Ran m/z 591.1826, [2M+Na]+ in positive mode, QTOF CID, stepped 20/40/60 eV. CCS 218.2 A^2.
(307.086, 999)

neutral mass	284.0961
formula	C16H13FN2O2
rdbe	11
